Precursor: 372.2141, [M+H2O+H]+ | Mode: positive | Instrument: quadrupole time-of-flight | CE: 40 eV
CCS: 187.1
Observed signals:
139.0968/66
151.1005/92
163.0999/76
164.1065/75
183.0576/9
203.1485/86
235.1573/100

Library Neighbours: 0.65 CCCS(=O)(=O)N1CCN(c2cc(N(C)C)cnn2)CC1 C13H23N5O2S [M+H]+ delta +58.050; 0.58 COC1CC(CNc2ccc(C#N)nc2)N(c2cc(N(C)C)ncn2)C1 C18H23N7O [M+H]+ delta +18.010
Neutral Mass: 353.1964
Formula: C18H23N7O
Precursor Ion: C18H26N7O2+
Groups: methoxy, nitrile, pyridine, pyrrolidine, pyrimidine
Smiles: COC1CC(CNc2cccnc2C#N)N(c2cc(N(C)C)ncn2)C1
